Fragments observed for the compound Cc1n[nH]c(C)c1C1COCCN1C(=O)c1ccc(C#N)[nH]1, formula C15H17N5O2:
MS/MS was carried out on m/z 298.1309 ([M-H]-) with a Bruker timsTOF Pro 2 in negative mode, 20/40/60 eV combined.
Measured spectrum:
89.014 6
90.022 6
91.030 33
95.062 4
96.045 3
116.026 15
130.041 14
135.020 3
136.064 3
137.072 24
160.052 98
178.062 4
202.062 8
298.131 100
